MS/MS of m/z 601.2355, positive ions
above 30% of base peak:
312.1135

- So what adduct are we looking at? [2M+Na]+
- So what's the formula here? C15H16FN3O2
- Instrument: Bruker timsTOF Pro 2
- CE: 20/40/60 eV combined
- Collision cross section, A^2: 236.4
